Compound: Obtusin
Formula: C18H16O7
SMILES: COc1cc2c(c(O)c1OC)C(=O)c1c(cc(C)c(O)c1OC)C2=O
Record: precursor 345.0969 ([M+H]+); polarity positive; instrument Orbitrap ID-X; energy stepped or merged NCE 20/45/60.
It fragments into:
226.0622 = 0.06
238.0623 = 0.10
254.0572 = 0.19
256.0368 = 0.06
256.0727 = 0.09
266.0579 = 0.05
269.0440 = 0.07
282.0526 = 0.09
284.0679 = 0.11
312.0630 = 0.26
330.0733 = 0.07
345.0966 = 1.00
